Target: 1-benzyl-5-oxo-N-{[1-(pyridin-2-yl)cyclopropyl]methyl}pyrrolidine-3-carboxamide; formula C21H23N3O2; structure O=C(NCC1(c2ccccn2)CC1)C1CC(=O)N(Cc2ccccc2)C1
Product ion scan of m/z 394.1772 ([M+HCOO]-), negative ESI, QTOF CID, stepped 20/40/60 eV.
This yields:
118.0647  22
188.0720  29
201.1030  60
229.0978  652
348.1708  999
CCS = 207.8
